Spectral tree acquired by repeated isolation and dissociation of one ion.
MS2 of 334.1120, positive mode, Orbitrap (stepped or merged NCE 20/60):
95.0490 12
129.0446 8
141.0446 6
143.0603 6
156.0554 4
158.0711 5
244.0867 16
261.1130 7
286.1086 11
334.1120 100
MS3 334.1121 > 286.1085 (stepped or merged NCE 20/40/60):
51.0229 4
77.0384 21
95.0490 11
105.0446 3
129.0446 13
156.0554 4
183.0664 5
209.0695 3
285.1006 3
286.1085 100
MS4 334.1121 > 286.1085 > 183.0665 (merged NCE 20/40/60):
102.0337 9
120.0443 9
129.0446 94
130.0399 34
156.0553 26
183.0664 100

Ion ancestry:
C18H16N5S+ -(CH4S)-> C17H12N5+
Adduct	[M+H]+
Formula	C18H15N5S
Smiles	CSc1nc(Nc2ccccc2)c2cnn(-c3ccccc3)c2n1
